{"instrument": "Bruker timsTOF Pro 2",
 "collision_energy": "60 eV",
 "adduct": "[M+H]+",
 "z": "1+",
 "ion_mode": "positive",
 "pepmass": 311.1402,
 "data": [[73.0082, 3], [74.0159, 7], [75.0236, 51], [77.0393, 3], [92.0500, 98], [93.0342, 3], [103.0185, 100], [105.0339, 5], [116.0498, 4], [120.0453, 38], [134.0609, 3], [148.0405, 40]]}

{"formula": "C18H18N2O3", "groups": "amide, benzene ring, pyrrolidine", "smiles": "NC(=O)c1cccc(C(=O)N2CCC(Oc3ccccc3)C2)c1"}
